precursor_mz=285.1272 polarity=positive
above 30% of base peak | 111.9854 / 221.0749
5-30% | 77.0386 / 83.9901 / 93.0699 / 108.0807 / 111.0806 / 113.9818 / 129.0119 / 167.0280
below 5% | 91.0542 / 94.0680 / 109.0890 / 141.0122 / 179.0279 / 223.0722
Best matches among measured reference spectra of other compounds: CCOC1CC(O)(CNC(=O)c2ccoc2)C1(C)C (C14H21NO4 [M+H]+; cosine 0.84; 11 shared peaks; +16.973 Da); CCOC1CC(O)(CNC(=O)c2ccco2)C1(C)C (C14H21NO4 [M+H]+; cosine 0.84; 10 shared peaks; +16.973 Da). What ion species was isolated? [M+H]+. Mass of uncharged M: 284.1195. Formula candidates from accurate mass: C13H20N2O3S (+1.6 ppm), C8H21ClN6OS (+4.6 ppm), C7H21N6O2PS (+5.3 ppm), C15H21ClO3 (+7.0 ppm), C13H17FN2O4 (+9.5 ppm); 29 CHNOPSFCl formulas within 10 ppm. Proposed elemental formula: C13H20N2O3S. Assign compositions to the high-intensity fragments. 221.0749 C11H13N2OS+, 167.0280 C7H7N2OS+, 129.0119 C4H5N2OS+, 111.9854 C4H2NOS+, 111.0806 C7H11O+, 93.0699 C7H9+, 83.9901 C3H2NS+, 77.0386 C6H5+. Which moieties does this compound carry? amide, alcohol, thiazole. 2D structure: CCOC1CC(O)(CNC(=O)c2cscn2)C1(C)C. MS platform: Bruker timsTOF Pro 2. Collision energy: 20/40/60 eV combined. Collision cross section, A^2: 162.2.
